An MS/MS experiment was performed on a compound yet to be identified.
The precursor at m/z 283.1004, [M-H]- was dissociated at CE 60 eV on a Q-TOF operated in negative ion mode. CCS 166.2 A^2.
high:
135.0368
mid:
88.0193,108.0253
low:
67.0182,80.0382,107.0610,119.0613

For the [M-H]- case the neutral comes to 283.1004 + 1.0073 = 284.1077 Da.
31 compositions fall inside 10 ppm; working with C15H13FN4O (+1.2 ppm; RDBE 11).
MS2 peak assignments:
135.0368 C7H4FN2-, loss of C8H8N2O
108.0253 C6H3FN-, loss of C9H9N3O
88.0193 C6H2N-, loss of C9H10FN3O
80.0382 C4H4N2-, loss of C11H8FN2O
67.0182 C4H3O-, loss of C11H9FN4
Our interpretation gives N-(3-cyano-4-fluorophenyl)-5H,6H,7H,8H-imidazo[1,2-a]pyridine-7-carboxamide (C15H13FN4O): N#Cc1cc(NC(=O)C2CCn3ccnc3C2)ccc1F
